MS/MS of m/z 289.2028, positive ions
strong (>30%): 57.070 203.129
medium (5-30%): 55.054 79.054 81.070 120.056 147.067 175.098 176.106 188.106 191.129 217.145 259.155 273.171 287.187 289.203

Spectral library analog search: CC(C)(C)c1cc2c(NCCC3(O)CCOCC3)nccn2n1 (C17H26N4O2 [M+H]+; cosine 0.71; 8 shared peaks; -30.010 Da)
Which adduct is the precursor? [M+H]+
Formulas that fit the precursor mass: C16H24N4O (+1.8 ppm), C13H25FN4O2 (-2.2 ppm), C16H32S2 (+3.4 ppm), C14H29N2O2P (-4.0 ppm); 5 CHNOPSFCl formulas within 5 ppm
Formula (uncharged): C16H24N4O
Give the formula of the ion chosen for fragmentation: C16H25N4O+
Top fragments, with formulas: 273.171 C15H21N4O+, 203.129 C11H15N4+, 191.129 C10H15N4+, 147.067 C7H7N4+, 120.056 C6H6N3+, 81.070 C6H9+, 79.054 C6H7+, 57.070 C4H9+
Are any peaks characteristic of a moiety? 57.070 = butyl cation
Propose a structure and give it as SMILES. CC(C)(C)c1cc2c(N3CCC(CO)CC3)nccn2n1
Instrument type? Orbitrap ID-X
Which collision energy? NCE 60%
